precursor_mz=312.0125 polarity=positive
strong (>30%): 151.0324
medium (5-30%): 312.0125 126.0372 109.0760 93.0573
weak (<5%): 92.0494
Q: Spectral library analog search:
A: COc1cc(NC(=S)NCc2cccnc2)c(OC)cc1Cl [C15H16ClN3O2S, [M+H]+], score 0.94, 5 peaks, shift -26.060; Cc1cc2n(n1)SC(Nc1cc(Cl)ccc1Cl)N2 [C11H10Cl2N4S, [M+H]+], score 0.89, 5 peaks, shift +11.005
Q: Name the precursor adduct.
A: [M+H]+
Q: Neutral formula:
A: C13H11Cl2N3S
Q: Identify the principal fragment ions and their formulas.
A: 151.0324 C7H7N2S+, 93.0573 C6H7N+, 92.0494 C6H6N+
Q: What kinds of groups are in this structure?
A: aniline nitrogen, thiol, benzene ring, pyridine, aryl chloride
Q: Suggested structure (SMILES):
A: SC(=NCc1cccnc1)Nc1ccc(Cl)c(Cl)c1
Q: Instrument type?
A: Orbitrap ID-X
Q: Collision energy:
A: NCE 30
